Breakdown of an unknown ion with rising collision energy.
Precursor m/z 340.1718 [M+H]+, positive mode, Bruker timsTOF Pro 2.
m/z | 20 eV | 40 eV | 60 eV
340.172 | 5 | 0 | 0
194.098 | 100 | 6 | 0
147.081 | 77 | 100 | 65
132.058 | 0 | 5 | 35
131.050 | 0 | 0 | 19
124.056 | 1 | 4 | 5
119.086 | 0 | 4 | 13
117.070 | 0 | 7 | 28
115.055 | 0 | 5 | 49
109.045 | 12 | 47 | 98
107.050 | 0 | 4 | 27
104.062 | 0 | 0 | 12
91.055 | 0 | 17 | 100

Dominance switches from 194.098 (C11H13FNO+) to 91.055 (C7H7+) across the collision energy range.
1. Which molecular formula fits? C21H22FNO2
2. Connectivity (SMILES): COc1cccc2c1CCC2NC(=O)C1(Cc2ccccc2F)CC1
